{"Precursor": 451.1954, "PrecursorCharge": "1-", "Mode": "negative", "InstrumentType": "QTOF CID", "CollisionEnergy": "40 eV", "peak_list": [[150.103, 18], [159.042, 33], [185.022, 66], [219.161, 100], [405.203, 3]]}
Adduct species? [M+HCOO]-. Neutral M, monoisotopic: 406.1980. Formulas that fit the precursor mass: C21H25F3N4O (-2.1 ppm), C20H32F2O4S (-4.3 ppm), C14H32ClFN4O6 (-5.5 ppm), C13H32F2N6O2S2 (-6.0 ppm), C14H28FN8O3P (-8.4 ppm); 104 CHNOPSFCl formulas within 10 ppm. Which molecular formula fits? C21H25F3N4O. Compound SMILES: Cc1cc(N2CCN(C(=O)Cc3cccc(C(F)(F)F)c3)CC2)nc(C(C)C)n1.
